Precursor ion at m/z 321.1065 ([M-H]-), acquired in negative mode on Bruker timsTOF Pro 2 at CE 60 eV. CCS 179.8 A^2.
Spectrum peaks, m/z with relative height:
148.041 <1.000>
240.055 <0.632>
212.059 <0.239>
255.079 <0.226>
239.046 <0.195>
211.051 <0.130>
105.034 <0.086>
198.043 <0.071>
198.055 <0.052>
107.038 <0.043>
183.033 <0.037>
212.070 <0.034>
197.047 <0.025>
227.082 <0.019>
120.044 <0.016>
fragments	255.079 C14H11N2O3-, 240.055 C13H8N2O3-, 239.046 C13H7N2O3-, 212.059 C12H8N2O2-, 211.051 C12H7N2O2-
formula	C16H16F2N2O3
rdbe	9
smiles	Cc1ccc(NC(=O)c2ccc(=O)n(C)c2)cc1OCC(F)F
